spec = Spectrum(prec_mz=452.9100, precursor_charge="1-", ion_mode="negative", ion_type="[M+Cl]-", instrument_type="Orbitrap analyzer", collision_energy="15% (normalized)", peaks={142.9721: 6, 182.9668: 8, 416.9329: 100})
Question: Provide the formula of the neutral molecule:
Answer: C14H12ClIN2OS
Question: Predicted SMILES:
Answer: Cc1cc(I)cnc1NC(=O)CSc1ccc(Cl)cc1
